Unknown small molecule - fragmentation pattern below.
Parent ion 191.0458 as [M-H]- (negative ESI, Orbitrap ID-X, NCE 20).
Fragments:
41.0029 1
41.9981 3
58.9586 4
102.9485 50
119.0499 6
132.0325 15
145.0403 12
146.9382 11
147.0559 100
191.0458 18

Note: [M-H]- assumed; M = 191.0458 + 1.0073 = 192.0531 Da.
Candidates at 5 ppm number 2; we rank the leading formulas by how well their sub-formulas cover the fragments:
C9H8N2O3 -2.2 ppm, 68%
C7H10F2N2S -1.0 ppm, 0%
m/z 147.0559 cannot arise from C7H10F2N2S, but from C9H8N2O3 it is readily C8H7N2O-.
Most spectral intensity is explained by C9H8N2O3; it sits at -2.2 ppm with RDBE 7.
Fragment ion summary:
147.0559 C8H7N2O-, loss of carbon dioxide (CO2)
145.0403 C8H5N2O-, loss of formic acid (or H2O + CO) (CH2O2)
132.0325 C7H4N2O-, loss of C2H3O2
Taken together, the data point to O=C(O)Cn1[nH]c2ccccc2c1=O (C9H8N2O3).
Be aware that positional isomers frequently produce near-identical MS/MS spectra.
